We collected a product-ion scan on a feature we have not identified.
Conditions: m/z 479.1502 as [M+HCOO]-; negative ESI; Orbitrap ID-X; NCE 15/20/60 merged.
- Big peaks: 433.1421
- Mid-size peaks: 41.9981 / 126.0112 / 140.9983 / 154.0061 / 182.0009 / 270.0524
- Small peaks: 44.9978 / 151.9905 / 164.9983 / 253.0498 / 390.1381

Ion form [M+HCOO]-; neutral M computed as 479.1502 - 44.9982 = 434.1520.
Mass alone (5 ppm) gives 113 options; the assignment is C21H24ClFN4O3, error -0.2 ppm, RDBE 11.
Observed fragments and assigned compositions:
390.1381 C20H22ClFN3O2-, loss of C2H3NO3
41.9981 CNO-, loss of C21H25ClFN3O4; cyanate
Q: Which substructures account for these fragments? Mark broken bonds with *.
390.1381 *Nc1cc(Cl)ccc1OCC(=O)N1CCN(Cc2ccc(F)cc2)CC1C
Compound: C(=O)(COc1ccc(Cl)cc1NC(N)=O)N1CCN(Cc2ccc(F)cc2)CC1C; Formula: C21H24ClFN4O3
Record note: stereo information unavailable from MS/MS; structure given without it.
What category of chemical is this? N-phenylureas
